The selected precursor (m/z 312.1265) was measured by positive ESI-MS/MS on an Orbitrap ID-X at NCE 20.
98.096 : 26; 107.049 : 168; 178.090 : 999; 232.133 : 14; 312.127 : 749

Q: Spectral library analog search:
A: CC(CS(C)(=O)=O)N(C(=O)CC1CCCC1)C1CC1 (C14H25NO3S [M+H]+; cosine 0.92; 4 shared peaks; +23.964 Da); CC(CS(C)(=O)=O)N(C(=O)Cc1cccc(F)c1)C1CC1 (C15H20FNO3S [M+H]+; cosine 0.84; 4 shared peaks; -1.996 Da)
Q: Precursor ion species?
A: [M+H]+
Q: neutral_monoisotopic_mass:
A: 311.1191
Q: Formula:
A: C15H21NO4S
Q: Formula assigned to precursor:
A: C15H22NO4S+
Q: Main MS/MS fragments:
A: 178.090 C7H16NO2S+, 107.049 C7H7O+
Q: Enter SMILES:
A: CS(=O)(=O)C1CCCN(C(=O)Cc2ccc(O)cc2)CC1
